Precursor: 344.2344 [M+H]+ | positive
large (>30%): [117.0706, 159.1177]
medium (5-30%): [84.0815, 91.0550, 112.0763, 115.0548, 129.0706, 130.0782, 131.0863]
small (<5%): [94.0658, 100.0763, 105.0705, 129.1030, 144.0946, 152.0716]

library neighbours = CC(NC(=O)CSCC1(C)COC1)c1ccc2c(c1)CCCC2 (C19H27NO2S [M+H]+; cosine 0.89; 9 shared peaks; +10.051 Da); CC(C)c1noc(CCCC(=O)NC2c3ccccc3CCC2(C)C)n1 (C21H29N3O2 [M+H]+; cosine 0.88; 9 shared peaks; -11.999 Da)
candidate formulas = C18H34NO3P (-1.5 ppm), C20H29N3O2 (+3.3 ppm), C17H33ClF3N (+5.1 ppm), C17H33N3O2S (-6.5 ppm); 19 CHNOPSFCl formulas within 10 ppm
formula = C20H29N3O2
precursor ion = C20H30N3O2+
smiles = CC(NCC(=O)N1CCCC(C(N)=O)C1)c1ccc2c(c1)CCCC2
name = 1-(2-{[1-(5,6,7,8-tetrahydronaphthalen-2-yl)ethyl]amino}acetyl)piperidine-3-carboxamide
instrument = Bruker timsTOF Pro 2
collision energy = 60 eV
ccs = 189.9
